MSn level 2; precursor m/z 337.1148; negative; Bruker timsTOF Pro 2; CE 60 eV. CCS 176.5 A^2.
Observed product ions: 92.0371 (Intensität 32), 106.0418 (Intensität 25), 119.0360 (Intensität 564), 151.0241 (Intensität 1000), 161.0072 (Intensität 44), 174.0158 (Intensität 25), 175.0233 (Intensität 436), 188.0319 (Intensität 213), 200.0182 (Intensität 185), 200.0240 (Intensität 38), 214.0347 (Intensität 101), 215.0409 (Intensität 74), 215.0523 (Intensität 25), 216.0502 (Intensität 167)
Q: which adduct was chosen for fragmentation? [M-H]-. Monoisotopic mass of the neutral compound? 338.1215. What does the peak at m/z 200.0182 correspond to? C6HF3N5-. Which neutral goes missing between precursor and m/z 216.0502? C6H7N3. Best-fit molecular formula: C13H13F3N8. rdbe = 10. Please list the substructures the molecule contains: aniline nitrogen; pyrimidine; trifluoromethyl. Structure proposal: Cc1cc(NC2CCc3ncnn3C2)n2nc(C(F)(F)F)nc2n1.
